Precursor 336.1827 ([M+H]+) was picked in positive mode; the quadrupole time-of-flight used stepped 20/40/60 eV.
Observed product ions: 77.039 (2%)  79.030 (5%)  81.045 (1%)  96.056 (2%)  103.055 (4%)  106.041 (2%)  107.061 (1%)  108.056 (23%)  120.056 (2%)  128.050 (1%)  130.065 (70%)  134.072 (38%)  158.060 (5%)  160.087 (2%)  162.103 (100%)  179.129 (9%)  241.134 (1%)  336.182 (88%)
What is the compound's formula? C19H21N5O
Can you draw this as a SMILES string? O=C(Cc1c[nH]c2ccccc12)NC1CCCN(c2ncccn2)C1
